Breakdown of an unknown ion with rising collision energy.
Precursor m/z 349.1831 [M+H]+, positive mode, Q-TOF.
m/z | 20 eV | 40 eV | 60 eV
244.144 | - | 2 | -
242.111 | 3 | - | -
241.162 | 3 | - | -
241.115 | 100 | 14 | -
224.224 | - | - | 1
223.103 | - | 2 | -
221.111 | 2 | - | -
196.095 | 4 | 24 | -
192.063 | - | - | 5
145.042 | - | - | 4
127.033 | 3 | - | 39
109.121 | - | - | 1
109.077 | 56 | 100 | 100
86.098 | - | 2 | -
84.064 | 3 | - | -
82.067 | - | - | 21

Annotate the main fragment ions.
241.115 C12H15F2N2O+; 196.095 C11H12F2N+; 127.033 C7H5F2+; 82.067 C5H8N+
Neutral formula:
C18H22F2N4O
Assigned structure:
CC(NC1CCCN(Cc2ccc(F)cc2F)C1=O)c1ccnn1C
